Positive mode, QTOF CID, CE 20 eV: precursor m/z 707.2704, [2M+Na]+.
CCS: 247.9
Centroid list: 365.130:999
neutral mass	342.1402
formula	C19H22N2O2S
